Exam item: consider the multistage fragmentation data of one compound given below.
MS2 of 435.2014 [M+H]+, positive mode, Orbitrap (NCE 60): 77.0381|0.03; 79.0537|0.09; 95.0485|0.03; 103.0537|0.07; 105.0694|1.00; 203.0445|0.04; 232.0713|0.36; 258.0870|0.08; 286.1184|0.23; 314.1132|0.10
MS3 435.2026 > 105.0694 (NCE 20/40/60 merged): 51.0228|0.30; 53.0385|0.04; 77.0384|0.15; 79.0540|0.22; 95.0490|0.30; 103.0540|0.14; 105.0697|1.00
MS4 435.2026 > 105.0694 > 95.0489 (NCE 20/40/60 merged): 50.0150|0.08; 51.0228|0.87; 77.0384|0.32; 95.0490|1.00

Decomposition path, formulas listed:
C24H27N4O4+ -(C16H18N4O4)-> C8H9+
- Proposed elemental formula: C24H26N4O4
- Can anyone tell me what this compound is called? METHYL 2-(4-CARBAMOYLPIPERIDIN-1-YL)-4-OXO-3-(2-PHENYLETHYL)-3,4-DIHYDROQUINAZOLINE-7-CARBOXYLATE
- Structure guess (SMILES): COC(=O)c1ccc2c(=O)n(CCc3ccccc3)c(N3CCC(C(N)=O)CC3)nc2c1
